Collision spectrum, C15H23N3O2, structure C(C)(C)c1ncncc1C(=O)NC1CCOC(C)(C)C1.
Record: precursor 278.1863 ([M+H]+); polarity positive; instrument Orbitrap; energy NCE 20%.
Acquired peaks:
large (> 30 %): 278.186 [C15H24N3O2+], 149.071 [C8H9N2O+]
medium (5–30 %): 222.124 [C11H16N3O2+], 166.098 [C8H12N3O+], 130.123 [C7H16NO+], 95.085 [C7H11+]
small (≤ 5 %): 113.096 [C7H13O+], 74.060 [C3H8NO+]
